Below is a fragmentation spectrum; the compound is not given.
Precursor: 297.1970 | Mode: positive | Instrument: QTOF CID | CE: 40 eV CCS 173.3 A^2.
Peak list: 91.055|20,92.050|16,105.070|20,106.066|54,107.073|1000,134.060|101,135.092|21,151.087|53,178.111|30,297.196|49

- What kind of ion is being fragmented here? [M+H]+
- Identify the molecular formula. C19H24N2O
- Propose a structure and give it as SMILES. Cc1ccc(CC(=O)NC(C)C(C)(C)c2ccccc2)cn1
